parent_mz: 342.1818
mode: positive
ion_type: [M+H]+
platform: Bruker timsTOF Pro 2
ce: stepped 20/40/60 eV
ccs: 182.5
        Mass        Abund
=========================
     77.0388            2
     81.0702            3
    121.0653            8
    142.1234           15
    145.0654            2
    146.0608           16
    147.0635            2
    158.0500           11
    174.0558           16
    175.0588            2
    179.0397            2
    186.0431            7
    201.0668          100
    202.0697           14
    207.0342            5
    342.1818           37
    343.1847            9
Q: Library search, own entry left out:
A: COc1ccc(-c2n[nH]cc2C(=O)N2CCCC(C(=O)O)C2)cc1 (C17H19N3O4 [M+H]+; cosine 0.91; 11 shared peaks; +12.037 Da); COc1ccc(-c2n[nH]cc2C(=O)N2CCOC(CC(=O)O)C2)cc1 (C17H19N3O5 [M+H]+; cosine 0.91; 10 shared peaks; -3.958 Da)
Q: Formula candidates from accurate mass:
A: C19H23N3O3 (+1.7 ppm), C9H24FN9O2S (-3.7 ppm), C18H28ClNO3 (-3.7 ppm); 40 CHNOPSFCl formulas within 10 ppm
Q: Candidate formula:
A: C19H23N3O3
Q: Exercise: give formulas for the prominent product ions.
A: 201.0668 C11H9N2O2+; 158.0500 C9H6N2O+; 142.1234 C8H16NO+
Q: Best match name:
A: 4-[3-(4-methoxyphenyl)-1H-pyrazole-4-carbonyl]-octahydro-2H-1,4-benzoxazine
Q: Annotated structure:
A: COc1ccc(-c2n[nH]cc2C(=O)N2CCOC3CCCCC32)cc1
